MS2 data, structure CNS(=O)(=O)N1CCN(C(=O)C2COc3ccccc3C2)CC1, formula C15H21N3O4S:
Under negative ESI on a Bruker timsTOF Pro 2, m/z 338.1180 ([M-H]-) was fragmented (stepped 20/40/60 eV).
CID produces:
131.050:58[C9H7O-] 133.066:339[C9H9O-] 146.061:23[C9H8NO-] 147.045:32[C9H7O2-] 158.061:24[C10H8NO-] 159.046:80[C10H7O2-] 178.065:24[C5H12N3O2S-] 245.130:999[C14H17N2O2-] 338.119:255[C15H20N3O4S-]
